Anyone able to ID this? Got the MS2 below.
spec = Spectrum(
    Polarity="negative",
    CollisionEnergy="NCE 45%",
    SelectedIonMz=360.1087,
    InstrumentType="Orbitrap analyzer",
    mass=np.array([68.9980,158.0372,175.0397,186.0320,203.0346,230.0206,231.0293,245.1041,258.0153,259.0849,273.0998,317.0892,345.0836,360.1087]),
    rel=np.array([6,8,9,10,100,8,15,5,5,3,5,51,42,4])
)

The [M-H]- assignment implies a neutral mass of 360.1087 + 1.0073 = 361.1160 Da.
Within 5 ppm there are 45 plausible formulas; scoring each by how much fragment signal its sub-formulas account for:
C16H21F2NO4S +0.1 ppm, 95%
C18H19NO7 -0.5 ppm, 100%
C11H16FN7O6 +3.8 ppm, 95%
Assigned: C18H19NO7; ppm error -0.5; rings + double bonds 10.
Which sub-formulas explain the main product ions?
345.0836 C17H15NO7-, loss of a methyl radical (CH3)
317.0892 C16H15NO6-, loss of C2H3O
231.0293 C12H7O5-, loss of C6H11NO2
230.0206 C12H6O5-, loss of C6H12NO2
203.0346 C11H7O4-, loss of C7H11NO3
186.0320 C11H6O3-, loss of C7H12NO4
175.0397 C10H7O3-, loss of C8H11NO4
158.0372 C10H6O2-, loss of C8H12NO5
68.9980 C3HO2-, loss of C15H17NO5
Record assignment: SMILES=COc1cc2c(C)c(CC(=O)N3CCOCC3)c(=O)oc2c(C=O)c1O; formula=C18H19NO7
